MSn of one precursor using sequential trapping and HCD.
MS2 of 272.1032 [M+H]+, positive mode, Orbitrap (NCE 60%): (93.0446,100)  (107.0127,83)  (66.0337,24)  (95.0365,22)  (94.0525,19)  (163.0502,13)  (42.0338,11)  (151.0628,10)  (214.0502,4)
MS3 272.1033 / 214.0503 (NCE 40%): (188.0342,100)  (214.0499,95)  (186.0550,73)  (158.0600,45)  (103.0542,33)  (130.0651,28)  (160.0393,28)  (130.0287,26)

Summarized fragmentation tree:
C14H14N3O3+, minus C2H6N2 gives C12H8NO3+
Formula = C14H13N3O3
Smiles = Cc1nccc(C(=O)Nc2ccc3c(c2)OCCO3)n1
